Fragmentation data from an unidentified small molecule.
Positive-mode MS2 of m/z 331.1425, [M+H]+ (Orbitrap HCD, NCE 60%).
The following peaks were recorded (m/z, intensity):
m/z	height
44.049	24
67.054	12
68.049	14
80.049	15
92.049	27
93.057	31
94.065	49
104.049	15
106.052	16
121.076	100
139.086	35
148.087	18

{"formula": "C13H22N4O4S", "smiles": "CCOCCNS(=O)(=O)c1cccc(N(C)CC(=O)NC)n1"}
